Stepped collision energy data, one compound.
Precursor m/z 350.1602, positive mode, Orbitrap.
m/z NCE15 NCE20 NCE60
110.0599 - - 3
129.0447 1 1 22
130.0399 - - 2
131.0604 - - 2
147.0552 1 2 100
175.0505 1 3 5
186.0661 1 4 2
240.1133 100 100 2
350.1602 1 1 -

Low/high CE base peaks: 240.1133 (C14H14N3O+) / 147.0552 (C8H7N2O+).
{"adduct": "[M+H]+", "fragments": "240.1133 C14H14N3O+; 147.0552 C8H7N2O+; 129.0447 C8H5N2+", "formula": "C19H19N5O2", "smiles": "Cc1ccc(OC2CCCN(C(=O)c3cnc4ccccc4n3)C2)nn1"}
